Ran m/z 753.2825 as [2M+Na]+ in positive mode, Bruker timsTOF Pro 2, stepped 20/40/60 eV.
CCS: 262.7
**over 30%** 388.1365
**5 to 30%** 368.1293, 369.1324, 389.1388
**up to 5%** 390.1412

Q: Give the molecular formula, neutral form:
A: C17H18F3N5O
Q: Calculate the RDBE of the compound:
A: 10
